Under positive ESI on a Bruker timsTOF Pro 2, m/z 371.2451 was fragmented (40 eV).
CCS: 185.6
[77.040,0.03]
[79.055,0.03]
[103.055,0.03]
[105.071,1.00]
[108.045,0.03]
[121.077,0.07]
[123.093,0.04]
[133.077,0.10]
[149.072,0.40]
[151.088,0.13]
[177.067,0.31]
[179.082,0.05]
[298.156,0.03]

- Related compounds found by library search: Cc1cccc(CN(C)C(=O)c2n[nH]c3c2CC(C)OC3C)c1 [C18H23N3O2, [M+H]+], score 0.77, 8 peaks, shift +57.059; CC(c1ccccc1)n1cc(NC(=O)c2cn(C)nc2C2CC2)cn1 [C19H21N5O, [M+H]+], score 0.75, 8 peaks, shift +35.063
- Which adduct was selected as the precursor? [M+H]+
- Neutral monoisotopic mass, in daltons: 370.2369
- Which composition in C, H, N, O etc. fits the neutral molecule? C21H30N4O2
- Note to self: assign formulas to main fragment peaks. 179.082 C9H11N2O2+, 177.067 C9H9N2O2+, 151.088 C8H11N2O+, 149.072 C8H9N2O+, 133.077 C8H9N2+, 123.093 C7H11N2+, 121.077 C7H9N2+, 105.071 C8H9+
- Which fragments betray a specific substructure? 77.040 = phenyl
- Resolved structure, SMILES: CC(C)N(C)Cc1cccc(CNC(=O)c2cn(C)nc2C2CCOC2)c1
